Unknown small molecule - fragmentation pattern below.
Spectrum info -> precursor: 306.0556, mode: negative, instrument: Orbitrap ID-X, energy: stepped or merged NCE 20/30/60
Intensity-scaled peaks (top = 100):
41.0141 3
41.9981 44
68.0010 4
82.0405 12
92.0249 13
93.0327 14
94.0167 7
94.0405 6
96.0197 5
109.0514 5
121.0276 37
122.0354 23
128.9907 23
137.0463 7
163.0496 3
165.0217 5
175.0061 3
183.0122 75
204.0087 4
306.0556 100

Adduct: [M-H]-
Formula: C13H11ClFN5O
Smiles: Fc1cccc(Cl)c1Cc1noc(CCc2ncn[nH]2)n1
